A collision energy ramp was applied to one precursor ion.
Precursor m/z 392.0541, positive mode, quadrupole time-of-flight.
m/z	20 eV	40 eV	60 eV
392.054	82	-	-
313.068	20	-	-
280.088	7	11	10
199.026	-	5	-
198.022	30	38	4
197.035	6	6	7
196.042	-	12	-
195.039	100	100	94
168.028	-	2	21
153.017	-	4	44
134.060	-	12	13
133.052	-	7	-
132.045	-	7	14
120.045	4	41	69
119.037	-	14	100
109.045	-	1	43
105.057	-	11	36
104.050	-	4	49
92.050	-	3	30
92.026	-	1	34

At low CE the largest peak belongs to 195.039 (C9H8FN2S+); by high CE, 119.037 (C7H5NO+) is largest.
- What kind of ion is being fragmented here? [M+H]+
- Which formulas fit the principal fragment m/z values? 313.068 C16H12FN3OS+, 198.022 C8H8NO3S+, 195.039 C9H8FN2S+, 120.045 C7H6NO+, 119.037 C7H5NO+, 109.045 C7H6F+, 104.050 C7H6N+, 92.050 C6H6N+
- Neutral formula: C17H14FN3O3S2
- Give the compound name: N-[4-(3-fluorophenyl)-1,3-thiazol-2-yl]-2-methanesulfonamidobenzamide
- Which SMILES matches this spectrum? CS(=O)(=O)Nc1ccccc1C(=O)Nc1nc(-c2cccc(F)c2)cs1
